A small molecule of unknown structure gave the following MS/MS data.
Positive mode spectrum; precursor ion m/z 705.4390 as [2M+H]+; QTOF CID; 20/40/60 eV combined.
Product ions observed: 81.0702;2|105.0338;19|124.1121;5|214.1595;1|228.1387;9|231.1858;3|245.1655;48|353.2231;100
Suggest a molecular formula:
C22H28N2O2
Top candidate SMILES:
C#CCCCCC(=O)NC1(C2CCN(C(=O)c3ccccc3)CC2)CC1
So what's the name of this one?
N-[1-(1-benzoylpiperidin-4-yl)cyclopropyl]hept-6-ynamide
